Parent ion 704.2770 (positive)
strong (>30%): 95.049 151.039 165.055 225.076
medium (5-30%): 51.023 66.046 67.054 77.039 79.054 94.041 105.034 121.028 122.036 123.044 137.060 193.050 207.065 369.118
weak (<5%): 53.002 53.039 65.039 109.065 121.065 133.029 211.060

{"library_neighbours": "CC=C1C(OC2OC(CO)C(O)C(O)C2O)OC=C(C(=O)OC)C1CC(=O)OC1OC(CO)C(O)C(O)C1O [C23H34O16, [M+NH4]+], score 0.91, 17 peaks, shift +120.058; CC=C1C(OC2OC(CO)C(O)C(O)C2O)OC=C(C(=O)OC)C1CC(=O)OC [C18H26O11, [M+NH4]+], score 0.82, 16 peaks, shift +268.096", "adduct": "[M+NH4]+", "neutral_mass": "686.2422", "formula": "C31H42O17", "precursor_ion": "C31H46NO17+", "fragments": "369.118 C17H21O9+, 225.076 C11H13O5+, 165.055 C9H9O3+, 151.039 C8H7O3+, 123.044 C7H7O2+, 95.049 C6H7O+, 77.039 C6H5+, 51.023 C4H3+", "diagnostic_ions": "77.039 = phenyl", "class": "Lipids and lipid-like molecules / Saccharolipids", "groups": "ester, phenol, alcohol, methoxy, glycoside, benzene ring", "smiles": "CC=C1C(OC2OC(CO)C(O)C(O)C2O)OC=C(C(=O)OC)C1CC(=O)OCC1OC(OCCc2ccc(O)cc2)C(O)C(O)C1O", "name": "Nuezhenide", "main_family": "Oleaceae", "instrument": "Orbitrap ID-X, MSn scans merged into one pseudo-MS2", "collision_energy": "NCE 15/20/40/60 merged"}
